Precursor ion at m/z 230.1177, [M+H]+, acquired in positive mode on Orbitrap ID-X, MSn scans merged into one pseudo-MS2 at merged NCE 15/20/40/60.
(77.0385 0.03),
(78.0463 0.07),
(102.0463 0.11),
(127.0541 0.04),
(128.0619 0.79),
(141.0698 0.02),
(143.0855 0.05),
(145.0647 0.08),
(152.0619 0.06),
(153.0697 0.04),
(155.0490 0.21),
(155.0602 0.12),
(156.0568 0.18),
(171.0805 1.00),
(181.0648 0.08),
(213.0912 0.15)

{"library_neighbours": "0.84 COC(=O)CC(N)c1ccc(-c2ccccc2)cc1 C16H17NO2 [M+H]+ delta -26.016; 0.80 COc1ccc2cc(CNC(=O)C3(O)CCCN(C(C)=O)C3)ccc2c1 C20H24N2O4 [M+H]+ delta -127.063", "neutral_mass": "229.1103", "candidate_formulas": "C6H17ClFN5O (-0.6 ppm), C14H15NO2 (+0.6 ppm), C11H16FNO3 (-4.4 ppm), C9H16ClN5 (+4.4 ppm); 7 CHNOPSFCl formulas within 5 ppm", "formula": "C14H15NO2", "fragments": "213.0912 C14H13O2+, 181.0648 C13H9O+, 171.0805 C12H11O+, 152.0619 C12H8+, 128.0619 C10H8+", "neutral_losses": "H3N (ammonia) to 213.0912", "diagnostic_ions": "77.0385 = phenyl", "groups": "ester, methoxy, primary amine, benzene ring", "smiles": "COC(=O)CC(N)c1cccc2ccccc12", "name": "Methyl (3R)-3-amino-3-(naphthalen-1-yl)propanoate"}
